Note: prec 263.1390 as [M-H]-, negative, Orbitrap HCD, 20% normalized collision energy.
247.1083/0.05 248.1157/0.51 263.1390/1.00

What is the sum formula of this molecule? C14H20N2O3
Q: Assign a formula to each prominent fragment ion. 248.1157 C13H16N2O3-; 247.1083 C13H15N2O3-
Can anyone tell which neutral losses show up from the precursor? CH3 (a methyl radical) to 248.1157
Compound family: Phenylpropanoids and polyketides / Cinnamic acids and derivatives
Which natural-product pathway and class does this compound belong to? Alkaloids / Ornithine alkaloids
Can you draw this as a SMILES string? COc1cc(C=CC(=O)NCCCCN)ccc1O
What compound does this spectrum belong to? Feruloylputrescine
Which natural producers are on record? Solanum tuberosum, Nicotiana tabacum
